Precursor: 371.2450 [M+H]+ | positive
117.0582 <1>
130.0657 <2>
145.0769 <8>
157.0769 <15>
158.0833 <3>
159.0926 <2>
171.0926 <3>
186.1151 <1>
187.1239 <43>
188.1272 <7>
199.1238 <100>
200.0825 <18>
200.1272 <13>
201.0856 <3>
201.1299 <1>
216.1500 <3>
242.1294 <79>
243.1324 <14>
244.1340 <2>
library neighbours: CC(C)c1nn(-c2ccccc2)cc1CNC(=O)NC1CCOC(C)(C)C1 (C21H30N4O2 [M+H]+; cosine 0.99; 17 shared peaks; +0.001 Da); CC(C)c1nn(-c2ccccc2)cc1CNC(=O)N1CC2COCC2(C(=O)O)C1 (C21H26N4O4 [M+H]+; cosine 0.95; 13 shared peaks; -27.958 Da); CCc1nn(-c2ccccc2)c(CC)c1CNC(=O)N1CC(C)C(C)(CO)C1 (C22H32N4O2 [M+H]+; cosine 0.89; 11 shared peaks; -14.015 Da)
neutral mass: 370.2369
formula: C21H30N4O2
smiles: CC(C)c1nn(-c2ccccc2)cc1CNC(=O)NCC1CCOC1(C)C
name: 1-[(2,2-dimethyloxolan-3-yl)methyl]-3-{[1-phenyl-3-(propan-2-yl)-1H-pyrazol-4-yl]methyl}urea
instrument: Bruker timsTOF Pro 2
collision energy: 40 eV
ccs: 200.9
